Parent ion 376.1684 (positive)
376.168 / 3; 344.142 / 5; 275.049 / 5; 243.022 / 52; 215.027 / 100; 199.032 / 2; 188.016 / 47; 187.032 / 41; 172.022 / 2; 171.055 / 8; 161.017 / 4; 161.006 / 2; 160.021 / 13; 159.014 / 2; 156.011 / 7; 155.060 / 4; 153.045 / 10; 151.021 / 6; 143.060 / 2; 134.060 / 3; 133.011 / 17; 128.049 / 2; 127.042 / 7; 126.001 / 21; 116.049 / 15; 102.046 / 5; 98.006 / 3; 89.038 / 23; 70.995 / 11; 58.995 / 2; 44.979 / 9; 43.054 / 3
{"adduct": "[M+H]+", "formula": "C19H25N3O3S", "smiles": "CCCN(CCC)C(=O)c1ccc(NC(=O)c2scnc2COC)cc1", "instrument": "Orbitrap ID-X, MSn scans merged into one pseudo-MS2", "collision_energy": "NCE 20/30/40/60 merged"}
